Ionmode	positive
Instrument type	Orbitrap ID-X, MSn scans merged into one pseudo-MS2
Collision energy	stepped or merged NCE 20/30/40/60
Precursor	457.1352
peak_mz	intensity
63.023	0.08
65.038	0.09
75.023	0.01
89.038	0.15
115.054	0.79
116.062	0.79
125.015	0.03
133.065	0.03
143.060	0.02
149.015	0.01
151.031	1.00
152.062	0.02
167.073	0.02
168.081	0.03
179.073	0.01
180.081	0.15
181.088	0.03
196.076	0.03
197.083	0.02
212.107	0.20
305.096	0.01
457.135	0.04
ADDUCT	[M+H]+
FORMULA	C24H25ClN2O3S
CLASS	Sulfanilides
NAME	kn-92
SMILES	COc1ccc(S(=O)(=O)Nc2ccccc2CN(C)CC=Cc2ccc(Cl)cc2)cc1
